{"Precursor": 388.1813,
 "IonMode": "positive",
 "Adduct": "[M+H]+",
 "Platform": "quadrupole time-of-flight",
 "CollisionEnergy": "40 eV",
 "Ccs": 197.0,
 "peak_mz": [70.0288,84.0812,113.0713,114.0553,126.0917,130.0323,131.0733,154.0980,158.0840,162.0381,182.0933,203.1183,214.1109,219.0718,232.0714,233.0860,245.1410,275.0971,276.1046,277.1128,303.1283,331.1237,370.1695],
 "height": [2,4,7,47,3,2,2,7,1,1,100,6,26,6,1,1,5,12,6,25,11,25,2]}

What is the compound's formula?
C19H25N5O2S
Deduced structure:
Cc1ccccc1-n1c(SC(C)C(=O)NC2CC2)nnc1N1CCOCC1
